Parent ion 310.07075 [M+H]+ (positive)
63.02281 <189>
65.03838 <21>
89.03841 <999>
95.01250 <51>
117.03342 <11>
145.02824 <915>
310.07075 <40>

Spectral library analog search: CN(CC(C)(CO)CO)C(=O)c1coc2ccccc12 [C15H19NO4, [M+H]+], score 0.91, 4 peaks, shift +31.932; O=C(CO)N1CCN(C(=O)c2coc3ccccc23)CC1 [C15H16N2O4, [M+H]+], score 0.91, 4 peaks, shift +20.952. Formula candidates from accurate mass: C17H11NO5 (-0.8 ppm), C10H17ClN3O4P (-3.4 ppm), C12H14F3NO3S (-3.8 ppm); 34 CHNOPSFCl formulas within 5 ppm. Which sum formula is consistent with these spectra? C17H11NO5. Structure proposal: O=C(OCc1cc(-c2ccco2)on1)c1cc2ccccc2o1. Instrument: Orbitrap ID-X, MSn scans merged into one pseudo-MS2. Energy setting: merged NCE 15/20/40/60.
